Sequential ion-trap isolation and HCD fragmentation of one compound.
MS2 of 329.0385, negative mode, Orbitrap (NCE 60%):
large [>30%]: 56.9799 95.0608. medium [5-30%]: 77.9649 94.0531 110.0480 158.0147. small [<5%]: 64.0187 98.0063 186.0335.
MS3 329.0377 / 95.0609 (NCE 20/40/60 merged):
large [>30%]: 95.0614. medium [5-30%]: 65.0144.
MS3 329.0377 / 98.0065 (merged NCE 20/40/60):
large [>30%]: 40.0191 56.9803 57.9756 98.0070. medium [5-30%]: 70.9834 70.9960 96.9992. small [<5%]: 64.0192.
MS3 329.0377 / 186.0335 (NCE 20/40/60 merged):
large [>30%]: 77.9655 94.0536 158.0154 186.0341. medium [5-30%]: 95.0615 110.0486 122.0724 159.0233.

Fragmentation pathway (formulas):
C11H13N4O4S2-, minus C6H6N2O4S2 gives C5H7N2-
C11H13N4O4S2-, minus C7H9N3O4S gives C4H4NS-
C11H13N4O4S2-, minus C5H5NO2S gives C6H8N3O2S-
Determine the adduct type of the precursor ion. [M-H]-. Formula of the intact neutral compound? C11H14N4O4S2. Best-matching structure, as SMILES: Cc1n[nH]c(C)c1S(=O)(=O)NCCc1nc(C(=O)O)cs1.
